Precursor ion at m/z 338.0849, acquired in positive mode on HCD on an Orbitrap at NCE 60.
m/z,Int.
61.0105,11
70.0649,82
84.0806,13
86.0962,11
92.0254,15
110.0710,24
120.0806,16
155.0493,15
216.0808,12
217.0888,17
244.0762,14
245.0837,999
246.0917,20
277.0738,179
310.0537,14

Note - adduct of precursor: [M+H]+
Assigned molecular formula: C19H15NO3S
Fragment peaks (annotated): 245.0837 C17H11NO+
Ring/double-bond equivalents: 13
Groups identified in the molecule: sulfone; benzene ring
Identified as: Ezutromid
Which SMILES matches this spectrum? CCS(=O)(=O)c1ccc2oc(-c3ccc4ccccc4c3)nc2c1
